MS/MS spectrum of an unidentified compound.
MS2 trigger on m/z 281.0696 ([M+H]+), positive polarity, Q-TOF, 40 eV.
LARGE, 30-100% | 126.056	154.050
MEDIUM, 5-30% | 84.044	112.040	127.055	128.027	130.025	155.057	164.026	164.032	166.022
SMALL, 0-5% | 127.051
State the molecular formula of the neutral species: C13H13ClN2O3. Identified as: N-(4-chlorophenyl)-3-(2,5-dioxopyrrolidin-1-yl)propanamide. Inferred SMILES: O=C(CCN1C(=O)CCC1=O)Nc1ccc(Cl)cc1.
